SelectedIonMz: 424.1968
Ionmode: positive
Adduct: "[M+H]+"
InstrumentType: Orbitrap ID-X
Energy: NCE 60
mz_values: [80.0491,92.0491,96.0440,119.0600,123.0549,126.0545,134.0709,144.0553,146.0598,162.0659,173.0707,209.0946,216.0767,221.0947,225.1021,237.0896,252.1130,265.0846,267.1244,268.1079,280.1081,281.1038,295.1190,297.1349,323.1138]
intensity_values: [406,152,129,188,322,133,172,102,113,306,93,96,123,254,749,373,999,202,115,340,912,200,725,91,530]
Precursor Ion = C22H26N5O4+
Formula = C22H25N5O4
Smiles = COc1ccc(-c2cc3nc4c(c(=O)n3[nH]2)CCN(C(=O)NCC2CCCO2)C4)cc1
